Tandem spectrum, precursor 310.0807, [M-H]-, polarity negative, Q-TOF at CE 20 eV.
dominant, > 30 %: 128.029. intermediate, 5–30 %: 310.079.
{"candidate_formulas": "C12H17N5OS2 (+1.7 ppm), C7H12F3N9S (-2.8 ppm), C8H17ClF3N3O4 (+6.5 ppm), C13H17ClF3NO2 (-6.5 ppm); 51 CHNOPSFCl formulas within 10 ppm", "formula": "C12H17N5OS2", "precursor_ion": "C12H16N5OS2-", "fragments": "128.029 C4H6N3S-", "smiles": "O=C(NCC(C)c1ncc(C)s1)Nc1nnc(CC)s1"}
